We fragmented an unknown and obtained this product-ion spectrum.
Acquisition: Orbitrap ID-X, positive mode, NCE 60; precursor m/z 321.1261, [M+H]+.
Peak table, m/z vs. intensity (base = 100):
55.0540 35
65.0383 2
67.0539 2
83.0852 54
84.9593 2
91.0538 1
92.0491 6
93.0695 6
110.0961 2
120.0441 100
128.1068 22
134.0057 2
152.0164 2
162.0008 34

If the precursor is [M+H]+, then M = 321.1261 - 1.0073 = 320.1188 Da.
Against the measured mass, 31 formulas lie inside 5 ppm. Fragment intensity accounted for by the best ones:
C11H21ClN6OS +0.7 ppm, 86%
C16H20N2O3S -2.0 ppm, 99%
C9H20N8OS2 -4.1 ppm, 86%
Given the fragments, C16H20N2O3S is the most plausible formula (-2.0 ppm; RDBE 8).
Observed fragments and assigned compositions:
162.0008 C8H4NOS+, loss of C8H17NO2
128.1068 C7H14NO+, loss of C9H7NO2S
120.0441 C7H6NO+, loss of C9H15NO2S
83.0852 C6H11+, loss of C10H10N2O3S
55.0540 C4H7+, loss of C12H14N2O3S
Assign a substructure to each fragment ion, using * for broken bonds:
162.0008 *C(=O)c1ccccc1NC(*)=S
128.1068 *NC(=O)C1CCCCC1
120.0441 *Nc1ccccc1C(*)=O
83.0852 *C1CCCCC1
The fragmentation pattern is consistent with N(C(=S)NC(=O)C1CCCCC1)c1ccccc1C(=O)OC, formula C16H20N2O3S.
